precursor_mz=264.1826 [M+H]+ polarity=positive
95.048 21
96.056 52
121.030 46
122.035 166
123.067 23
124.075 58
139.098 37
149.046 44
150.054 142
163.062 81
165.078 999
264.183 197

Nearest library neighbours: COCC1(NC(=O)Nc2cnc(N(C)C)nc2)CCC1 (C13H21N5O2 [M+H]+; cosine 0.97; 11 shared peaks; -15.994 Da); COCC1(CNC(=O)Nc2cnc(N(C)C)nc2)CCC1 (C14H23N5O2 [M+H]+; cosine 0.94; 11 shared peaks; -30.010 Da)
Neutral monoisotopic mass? 263.1746
Suggest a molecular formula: C13H21N5O
SMILES: CC(NC(=O)Nc1cnc(N(C)C)nc1)C1CCC1
Which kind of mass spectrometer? Bruker timsTOF Pro 2
Collision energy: stepped 20/40/60 eV
CCS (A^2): 171.7
